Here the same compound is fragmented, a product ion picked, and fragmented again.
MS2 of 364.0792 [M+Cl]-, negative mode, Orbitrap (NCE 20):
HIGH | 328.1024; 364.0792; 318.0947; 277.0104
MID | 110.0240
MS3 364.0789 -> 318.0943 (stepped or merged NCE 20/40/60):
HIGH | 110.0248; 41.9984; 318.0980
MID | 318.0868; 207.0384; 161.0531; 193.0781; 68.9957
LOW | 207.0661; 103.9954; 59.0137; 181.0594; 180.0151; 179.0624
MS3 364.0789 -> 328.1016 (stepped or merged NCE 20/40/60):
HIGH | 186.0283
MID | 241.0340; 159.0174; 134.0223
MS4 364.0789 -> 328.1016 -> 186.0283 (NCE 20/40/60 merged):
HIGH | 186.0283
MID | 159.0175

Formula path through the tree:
C13H14ClF3N5O2- -(ClH)-> C13H13F3N5O2- -(C6H10N2O2)-> C7H3F3N3-
Composition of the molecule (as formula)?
C13H14F3N5O2
Structure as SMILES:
O=C(NCc1nnc2cc(C(F)(F)F)ccn12)N1CCOCC1
